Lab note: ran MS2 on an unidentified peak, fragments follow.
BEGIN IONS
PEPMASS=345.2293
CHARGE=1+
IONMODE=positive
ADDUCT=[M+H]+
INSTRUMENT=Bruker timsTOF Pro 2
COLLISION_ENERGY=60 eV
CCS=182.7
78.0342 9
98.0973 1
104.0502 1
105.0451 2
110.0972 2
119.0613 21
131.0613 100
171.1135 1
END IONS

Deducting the [M+H]+ adduct from the precursor gives 345.2293 - 1.0073 = 344.2220 Da.
Elemental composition C19H28N4O2 (+2.3 ppm, RDBE 8), picked from 22 formulas within 10 ppm.
Key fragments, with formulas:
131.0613 C8H7N2+, loss of C11H22N2O2
119.0613 C7H7N2+, loss of C12H22N2O2
78.0342 C5H4N+, loss of C14H25N3O2
Candidate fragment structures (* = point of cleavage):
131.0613 *Cc1cnc2ccccn12
119.0613 *c1cnc2ccccn12
Compound: tert-butyl N-{[1-({imidazo[1,2-a]pyridin-3-yl}methyl)piperidin-3-yl]methyl}carbamate. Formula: C19H28N4O2. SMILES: CC(C)(C)OC(=O)NCC1CCCN(Cc2cnc3ccccn23)C1.
Without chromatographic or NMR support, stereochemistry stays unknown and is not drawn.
